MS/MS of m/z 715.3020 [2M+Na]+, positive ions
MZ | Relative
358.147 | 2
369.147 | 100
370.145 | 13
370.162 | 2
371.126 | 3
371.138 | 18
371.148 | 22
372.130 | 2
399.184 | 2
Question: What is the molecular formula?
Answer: C18H23ClN4O
Question: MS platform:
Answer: Bruker timsTOF Pro 2
Question: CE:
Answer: 20 eV
Question: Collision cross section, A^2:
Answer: 260.6
